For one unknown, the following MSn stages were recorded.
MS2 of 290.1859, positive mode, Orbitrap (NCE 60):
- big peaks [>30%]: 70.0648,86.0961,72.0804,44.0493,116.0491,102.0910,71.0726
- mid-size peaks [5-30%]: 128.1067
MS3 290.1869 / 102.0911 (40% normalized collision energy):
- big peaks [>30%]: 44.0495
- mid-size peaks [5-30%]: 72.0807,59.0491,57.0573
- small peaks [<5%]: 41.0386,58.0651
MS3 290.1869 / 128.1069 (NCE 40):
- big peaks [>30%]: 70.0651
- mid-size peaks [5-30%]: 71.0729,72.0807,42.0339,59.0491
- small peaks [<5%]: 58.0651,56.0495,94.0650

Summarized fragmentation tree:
C16H24N3O2+, minus C11H12N2O gives C5H12NO+
C16H24N3O2+, minus C9H10N2O gives C7H14NO+
{"adduct": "[M+H]+", "formula": "C16H23N3O2", "smiles": "CC1COCC(CO)(CNCc2ccc(C#N)cc2)N1C"}
